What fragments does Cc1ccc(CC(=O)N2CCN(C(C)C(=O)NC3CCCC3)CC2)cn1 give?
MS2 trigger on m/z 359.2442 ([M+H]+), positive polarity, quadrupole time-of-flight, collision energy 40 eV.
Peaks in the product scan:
{"ions": [[246.1609,100,"C14H20N3O+"],[226.1929,3,"C12H24N3O+"],[203.1189,18,"C12H15N2O+"],[177.1031,7,"C10H13N2O+"],[134.0608,59,"C8H8NO+"],[113.1081,74,"C6H13N2+"],[106.0661,7,"C7H8N+"]]}
